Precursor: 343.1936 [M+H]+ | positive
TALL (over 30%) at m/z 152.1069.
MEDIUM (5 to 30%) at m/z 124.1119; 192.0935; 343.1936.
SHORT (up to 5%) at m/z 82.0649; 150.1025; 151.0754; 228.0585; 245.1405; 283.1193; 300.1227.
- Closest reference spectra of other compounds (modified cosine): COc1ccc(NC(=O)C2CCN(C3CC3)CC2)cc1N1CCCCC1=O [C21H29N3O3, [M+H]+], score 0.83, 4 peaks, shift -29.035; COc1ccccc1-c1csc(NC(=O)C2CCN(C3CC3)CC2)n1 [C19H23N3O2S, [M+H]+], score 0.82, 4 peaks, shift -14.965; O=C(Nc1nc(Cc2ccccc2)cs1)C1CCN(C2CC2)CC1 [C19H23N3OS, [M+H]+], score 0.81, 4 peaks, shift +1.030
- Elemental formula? C19H23FN4O
- Exercise: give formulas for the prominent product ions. 245.1405 C13H17N4O+; 192.0935 C10H11FN3+; 152.1069 C9H14NO+; 124.1119 C8H14N+
- Which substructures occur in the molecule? amide, tertiary amine, benzene ring, piperidine, pyrazole, aryl fluoride
- Give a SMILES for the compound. Cc1cc(NC(=O)C2CCN(C3CC3)CC2)n(-c2ccccc2F)n1
- Instrument: Orbitrap ID-X
- Collision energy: NCE 30%
